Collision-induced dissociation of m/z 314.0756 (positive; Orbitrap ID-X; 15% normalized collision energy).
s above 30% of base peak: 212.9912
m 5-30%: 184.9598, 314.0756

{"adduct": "[M+H]+", "formula": "C14H20BrNO2", "precursor_ion": "C14H21BrNO2+", "fragments": "212.9912 C9H10BrO+; 184.9598 C7H6BrO+", "smiles": "CCOc1ccc(CNCC2CCCO2)cc1Br"}
